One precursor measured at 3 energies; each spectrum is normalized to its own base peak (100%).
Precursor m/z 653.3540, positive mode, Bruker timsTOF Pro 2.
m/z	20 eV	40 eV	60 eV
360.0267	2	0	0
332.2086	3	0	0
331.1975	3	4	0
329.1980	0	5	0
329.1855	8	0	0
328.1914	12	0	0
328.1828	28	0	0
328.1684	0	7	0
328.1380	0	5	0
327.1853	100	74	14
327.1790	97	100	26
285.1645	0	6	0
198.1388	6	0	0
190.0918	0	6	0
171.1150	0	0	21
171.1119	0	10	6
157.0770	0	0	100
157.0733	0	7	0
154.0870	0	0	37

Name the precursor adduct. [2M+H]+. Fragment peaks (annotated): 171.1119 C8H15N2O2+, 157.0770 C10H9N2+, 154.0870 C8H12NO2+. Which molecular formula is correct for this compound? C18H22N4O2. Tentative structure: CC(=O)N1CCCC(C(=O)NCc2ncc(-c3ccccc3)[nH]2)C1.
